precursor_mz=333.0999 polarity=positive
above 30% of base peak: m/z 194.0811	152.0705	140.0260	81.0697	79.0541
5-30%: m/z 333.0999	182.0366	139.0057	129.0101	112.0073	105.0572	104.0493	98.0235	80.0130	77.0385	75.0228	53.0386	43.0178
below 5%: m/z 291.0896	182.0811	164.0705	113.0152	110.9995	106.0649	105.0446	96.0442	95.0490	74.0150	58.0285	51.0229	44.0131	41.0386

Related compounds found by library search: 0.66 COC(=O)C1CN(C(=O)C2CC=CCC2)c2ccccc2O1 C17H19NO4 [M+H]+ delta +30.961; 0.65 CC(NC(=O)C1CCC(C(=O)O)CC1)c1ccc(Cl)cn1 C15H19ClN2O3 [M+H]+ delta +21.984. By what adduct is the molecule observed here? [M+H]+. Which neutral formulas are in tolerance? C17H17ClN2O3 (-0.4 ppm), C8H19ClFN6O3P (-0.8 ppm), C15H13FN4O4 (+1.6 ppm), C11H17F4N2O3P (+4.0 ppm), C13H18F2N4S2 (-4.4 ppm); 36 CHNOPSFCl formulas within 5 ppm. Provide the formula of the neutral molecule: C17H17ClN2O3. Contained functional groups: amide; imide; benzene ring; aryl chloride. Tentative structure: CC(=O)N(CN1C(=O)C2CC=CCC2C1=O)c1cccc(Cl)c1. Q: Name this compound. N-(3-Chloro-phenyl)-N-(1,3-dioxo-1,3,3a,4,7,7a-hexahydro-isoindol-2-ylmethyl)-acetamide. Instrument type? Orbitrap ID-X, MSn scans merged into one pseudo-MS2. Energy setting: NCE 15/20/40/60 merged.
